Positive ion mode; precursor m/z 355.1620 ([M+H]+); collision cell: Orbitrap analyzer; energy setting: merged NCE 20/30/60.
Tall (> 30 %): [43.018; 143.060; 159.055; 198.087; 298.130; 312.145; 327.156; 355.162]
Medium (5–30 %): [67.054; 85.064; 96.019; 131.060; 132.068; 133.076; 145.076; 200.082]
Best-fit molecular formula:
C16H18N8O2
Putative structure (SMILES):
Cn1nnnc1-c1cccc(NC(=O)c2cn(CC3(C)COC3)nn2)c1
